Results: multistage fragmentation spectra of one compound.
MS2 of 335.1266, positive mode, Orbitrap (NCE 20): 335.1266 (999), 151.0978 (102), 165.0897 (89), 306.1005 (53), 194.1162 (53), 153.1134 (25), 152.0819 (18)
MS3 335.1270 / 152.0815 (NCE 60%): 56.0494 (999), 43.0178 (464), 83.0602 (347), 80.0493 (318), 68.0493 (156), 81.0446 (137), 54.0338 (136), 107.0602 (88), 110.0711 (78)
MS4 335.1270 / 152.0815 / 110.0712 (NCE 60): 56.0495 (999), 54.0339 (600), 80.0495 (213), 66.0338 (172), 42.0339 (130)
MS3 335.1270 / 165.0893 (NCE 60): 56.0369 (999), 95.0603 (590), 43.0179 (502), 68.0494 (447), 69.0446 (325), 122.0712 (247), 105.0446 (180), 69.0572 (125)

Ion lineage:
C16H20ClN4O2+, minus C9H10ClNO gives C7H10N3O+, minus C2H2O gives C5H8N3+
How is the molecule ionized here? [M+H]+
Empirical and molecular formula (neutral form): C16H19ClN4O2
Any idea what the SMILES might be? Cc1cc(Cl)ccc1OCC(=O)Nc1cn[nH]c1C1CCNC1
